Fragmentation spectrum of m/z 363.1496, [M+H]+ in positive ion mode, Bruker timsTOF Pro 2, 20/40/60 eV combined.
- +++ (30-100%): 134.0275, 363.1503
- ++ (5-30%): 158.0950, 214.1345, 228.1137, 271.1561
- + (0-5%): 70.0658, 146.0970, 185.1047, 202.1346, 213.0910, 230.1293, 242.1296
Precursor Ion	C17H23N4O3S+
Formula	C17H22N4O3S
Rdbe	9
Groups	amide, sulfonamide, benzene ring, pyrazole
Smiles	Cc1ccc(C)c(-n2ncc(NC(=O)CN3CCCS3(=O)=O)c2C)c1
